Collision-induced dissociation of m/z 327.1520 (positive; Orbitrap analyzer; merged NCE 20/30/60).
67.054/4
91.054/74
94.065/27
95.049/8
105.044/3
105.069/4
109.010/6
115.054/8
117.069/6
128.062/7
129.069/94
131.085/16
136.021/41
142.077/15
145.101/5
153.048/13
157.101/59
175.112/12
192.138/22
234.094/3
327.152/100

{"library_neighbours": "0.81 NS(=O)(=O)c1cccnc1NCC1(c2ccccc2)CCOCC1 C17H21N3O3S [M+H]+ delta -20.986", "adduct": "[M+H]+", "formula": "C19H22N2OS", "fragments": "157.101 C12H13+; 129.069 C10H9+; 91.054 C7H7+", "rdbe": "10", "smiles": "S=C(NCC1(c2ccccc2)CCOCC1)Nc1ccccc1", "name": "1-phenyl-3-[(4-phenyloxan-4-yl)methyl]thiourea"}
